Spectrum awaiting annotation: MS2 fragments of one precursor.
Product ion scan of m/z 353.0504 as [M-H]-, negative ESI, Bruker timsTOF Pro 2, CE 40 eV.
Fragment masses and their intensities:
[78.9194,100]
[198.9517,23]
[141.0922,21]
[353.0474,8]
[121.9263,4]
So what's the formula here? C15H19BrN2O3
Does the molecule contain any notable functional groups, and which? carboxylic acid; amide; pyridine; aryl bromide
Annotation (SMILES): C1CCC(C(CNC(=O)c2ccncc2Br)C(=O)O)CC1
